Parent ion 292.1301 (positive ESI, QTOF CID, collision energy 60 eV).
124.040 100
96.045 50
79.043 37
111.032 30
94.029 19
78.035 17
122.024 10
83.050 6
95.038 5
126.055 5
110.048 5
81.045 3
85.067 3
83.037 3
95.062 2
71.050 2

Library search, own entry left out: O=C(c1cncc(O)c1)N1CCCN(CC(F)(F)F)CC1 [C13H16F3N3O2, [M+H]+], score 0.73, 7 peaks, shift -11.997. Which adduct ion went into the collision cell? [M+H]+. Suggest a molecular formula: C14H17N3O4. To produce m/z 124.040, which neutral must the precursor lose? C8H12N2O2. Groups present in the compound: methoxy, pyridine. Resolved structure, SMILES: COc1ncccc1OCc1nnc(C2CCCOC2)o1.
